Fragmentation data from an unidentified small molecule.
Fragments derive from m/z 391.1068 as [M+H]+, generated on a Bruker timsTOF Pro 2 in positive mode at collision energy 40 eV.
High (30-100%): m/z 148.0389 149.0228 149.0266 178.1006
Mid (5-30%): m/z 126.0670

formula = C17H18N4O5S
groups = lactam, sulfonamide, benzene ring, pyrimidine
smiles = c1c(S(=O)(=O)N2CCc3c(ncn(CC)c3=O)C2)ccc2c1NC(=O)CO2
